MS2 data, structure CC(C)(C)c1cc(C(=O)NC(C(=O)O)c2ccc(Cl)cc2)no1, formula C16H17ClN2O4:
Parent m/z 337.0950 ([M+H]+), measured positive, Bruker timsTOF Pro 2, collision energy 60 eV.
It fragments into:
Tall | 77.039 [C6H5+], 152.071 [C8H10NO2+], 113.016 [C6H6Cl+]
Medium | 141.011 [C7H6ClO+]
Short | 79.055 [C6H7+]
